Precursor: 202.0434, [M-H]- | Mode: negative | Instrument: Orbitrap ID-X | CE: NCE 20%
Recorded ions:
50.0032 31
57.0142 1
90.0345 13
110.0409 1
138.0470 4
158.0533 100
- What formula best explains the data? C7H7F2N3O2
- What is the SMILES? O=C(O)c1nnn(C2CC2)c1C(F)F
